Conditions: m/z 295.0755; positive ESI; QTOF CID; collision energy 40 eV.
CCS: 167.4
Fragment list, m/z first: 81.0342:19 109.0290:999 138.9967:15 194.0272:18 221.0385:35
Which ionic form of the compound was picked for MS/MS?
[M+H]+
Formula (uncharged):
C13H14N2O4S
Best-matching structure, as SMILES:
CCOC(=O)Cc1csc(NC(=O)c2occc2C)n1
